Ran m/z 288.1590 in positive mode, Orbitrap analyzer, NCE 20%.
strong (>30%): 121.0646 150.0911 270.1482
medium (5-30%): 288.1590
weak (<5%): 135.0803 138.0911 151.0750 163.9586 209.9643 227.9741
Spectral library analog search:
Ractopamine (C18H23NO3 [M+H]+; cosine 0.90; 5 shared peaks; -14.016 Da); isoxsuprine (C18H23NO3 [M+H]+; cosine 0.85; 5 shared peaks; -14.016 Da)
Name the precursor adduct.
[M+H]+
Provide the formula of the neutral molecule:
C17H21NO3
Q: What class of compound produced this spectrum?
Benzenoids > Benzene and substituted derivatives > Phenethylamines
Detected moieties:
phenol; alcohol; secondary amine; benzene ring
Identify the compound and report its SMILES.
C(Cc1ccc(O)cc1)NC(C)C(O)c1ccc(O)cc1
Name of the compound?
ritodrine
